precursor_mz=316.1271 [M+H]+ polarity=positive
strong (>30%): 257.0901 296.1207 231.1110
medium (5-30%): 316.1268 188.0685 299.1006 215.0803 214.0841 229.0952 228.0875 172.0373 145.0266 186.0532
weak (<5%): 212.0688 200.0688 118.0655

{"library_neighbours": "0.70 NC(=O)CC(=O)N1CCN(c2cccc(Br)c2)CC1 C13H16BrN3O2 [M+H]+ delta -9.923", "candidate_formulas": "C10H22ClN3O6 (+0.4 ppm), C14H16F3N3O2 (+1.1 ppm), C11H25NO5S2 (+7.6 ppm), C13H22N3O2PS (+8.9 ppm), C12H15F6N3 (+8.9 ppm); 43 CHNOPSFCl formulas within 10 ppm", "formula": "C14H16F3N3O2", "smiles": "C1CN(c2ccc(C(F)(F)F)cc2)CCN1C(=O)CC(N)=O", "instrument": "Bruker timsTOF Pro 2", "collision_energy": "20/40/60 eV combined", "ccs": "167.7"}
